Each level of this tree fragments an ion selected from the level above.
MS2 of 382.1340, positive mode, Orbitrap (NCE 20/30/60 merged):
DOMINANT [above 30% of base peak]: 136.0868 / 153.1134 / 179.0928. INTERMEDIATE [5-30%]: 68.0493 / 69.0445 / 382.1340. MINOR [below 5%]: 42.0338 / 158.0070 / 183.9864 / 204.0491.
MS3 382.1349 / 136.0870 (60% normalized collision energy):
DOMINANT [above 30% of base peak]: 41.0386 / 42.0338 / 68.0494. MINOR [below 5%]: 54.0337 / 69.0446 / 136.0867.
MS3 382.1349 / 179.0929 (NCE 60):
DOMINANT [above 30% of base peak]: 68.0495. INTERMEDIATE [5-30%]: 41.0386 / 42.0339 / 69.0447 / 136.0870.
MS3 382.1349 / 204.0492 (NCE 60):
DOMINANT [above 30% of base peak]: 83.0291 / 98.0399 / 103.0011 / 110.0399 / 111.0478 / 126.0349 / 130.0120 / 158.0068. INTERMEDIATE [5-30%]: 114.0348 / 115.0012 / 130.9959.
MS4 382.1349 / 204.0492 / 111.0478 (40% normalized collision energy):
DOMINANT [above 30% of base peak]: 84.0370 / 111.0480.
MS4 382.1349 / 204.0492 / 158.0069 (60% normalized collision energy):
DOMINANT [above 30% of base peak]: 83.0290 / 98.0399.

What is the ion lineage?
C16H21FN5O3S+, minus C9H11FN2O3S gives C7H10N3+
C16H21FN5O3S+, minus C8H10FNO2S gives C8H11N4O+
C16H21FN5O3S+, minus C8H10N4O gives C8H11FNO2S+, minus C2H6O gives C6H5FNOS+
adduct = [M+H]+
formula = C16H20FN5O3S
smiles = CCS(=O)(=O)c1cc(F)ccc1NC(=O)NC1CCCn2nc(C)nc21
